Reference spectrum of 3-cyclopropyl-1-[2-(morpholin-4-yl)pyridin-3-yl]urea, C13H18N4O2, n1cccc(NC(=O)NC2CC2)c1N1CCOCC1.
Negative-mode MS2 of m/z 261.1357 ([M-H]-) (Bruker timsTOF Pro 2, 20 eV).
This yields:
109.0385	13
118.0410	58 [C6H4N3-]
122.0724	4 [C6H8N3-]
132.0575	49
134.0746	12
146.0715	3 [C8H8N3-]
150.1018	8 [C8H12N3-]
176.0817	3 [C9H10N3O-]
178.0979	100 [C9H12N3O-]
261.1353	11
Collision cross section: 162.9
